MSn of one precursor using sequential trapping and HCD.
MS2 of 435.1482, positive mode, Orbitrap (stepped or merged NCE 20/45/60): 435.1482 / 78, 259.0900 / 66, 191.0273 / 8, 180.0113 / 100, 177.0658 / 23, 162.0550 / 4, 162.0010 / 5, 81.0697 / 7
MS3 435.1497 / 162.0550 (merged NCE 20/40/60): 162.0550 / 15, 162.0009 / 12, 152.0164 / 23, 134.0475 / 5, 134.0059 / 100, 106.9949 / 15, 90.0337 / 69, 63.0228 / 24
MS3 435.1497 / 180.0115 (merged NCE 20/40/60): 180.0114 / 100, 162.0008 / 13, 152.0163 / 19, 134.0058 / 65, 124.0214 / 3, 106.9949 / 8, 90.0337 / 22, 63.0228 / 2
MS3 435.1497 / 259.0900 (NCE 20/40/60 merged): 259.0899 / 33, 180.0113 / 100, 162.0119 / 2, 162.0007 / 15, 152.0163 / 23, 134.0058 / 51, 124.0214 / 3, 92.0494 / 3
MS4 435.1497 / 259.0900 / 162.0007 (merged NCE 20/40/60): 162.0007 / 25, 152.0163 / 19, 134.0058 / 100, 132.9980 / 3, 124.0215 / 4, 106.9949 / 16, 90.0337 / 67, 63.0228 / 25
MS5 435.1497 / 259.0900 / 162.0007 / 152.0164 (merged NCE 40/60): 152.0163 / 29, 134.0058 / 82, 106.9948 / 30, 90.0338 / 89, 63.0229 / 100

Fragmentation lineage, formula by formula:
C23H23N4O3S+, minus C9H8N2O2 gives C14H15N2OS+, minus C6H11N gives C8H4NOS+
{"adduct": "[M+H]+", "formula": "C23H22N4O3S", "smiles": "COc1ccc2c(=O)n(CC3CCN(C(=O)c4nc5ccccc5s4)CC3)cnc2c1"}
